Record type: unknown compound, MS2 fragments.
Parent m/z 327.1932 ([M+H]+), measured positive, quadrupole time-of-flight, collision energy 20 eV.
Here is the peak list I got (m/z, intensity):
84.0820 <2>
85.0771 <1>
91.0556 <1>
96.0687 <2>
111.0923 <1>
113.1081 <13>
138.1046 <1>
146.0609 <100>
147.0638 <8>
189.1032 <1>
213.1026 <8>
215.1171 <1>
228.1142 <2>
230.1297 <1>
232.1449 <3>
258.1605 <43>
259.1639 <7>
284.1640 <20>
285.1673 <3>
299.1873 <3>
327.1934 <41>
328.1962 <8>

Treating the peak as [M+H]+ leaves a neutral of 327.1932 - 1.0073 = 326.1859 Da.
Against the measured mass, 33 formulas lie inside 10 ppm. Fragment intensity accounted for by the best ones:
C9H24ClFN10 +0.4 ppm, 84%
C17H22N6O +1.3 ppm, 87%
C14H23FN6O2 -2.2 ppm, 82%
C11H27ClN6O3 +8.0 ppm, 54%
C17H27FN2OS +9.5 ppm, 59%
m/z 138.1046 unexplained by C9H24ClFN10; explained by C17H22N6O as C7H12N3+.
The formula C17H22N6O best accounts for the observed fragments, at +1.3 ppm and RDBE 10.
My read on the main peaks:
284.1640 C16H20N4O+, loss of CH3N2
258.1605 C15H20N3O+, loss of C2H3N3
232.1449 C13H18N3O+, loss of C4H5N3
213.1026 C13H13N2O+, loss of C4H10N4
146.0609 C9H8NO+, loss of C8H15N5
113.1081 C6H13N2+, loss of C11H10N4O
The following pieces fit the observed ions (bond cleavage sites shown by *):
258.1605 *C1CN(Cc2ccc(OC)c(C#N)c2)CC1N(C)C
232.1449 *C(CN(*)Cc1ccc(OC)c(C#N)c1)N(C)C
213.1026 *C1CN(Cc2ccc(OC)c(C#N)c2)CC1*
146.0609 *Cc1ccc(OC)c(C#N)c1
So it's COc1ccc(CN2CC(N(C)C)C(n3ccnn3)C2)cc1C#N, which fits C17H22N6O.
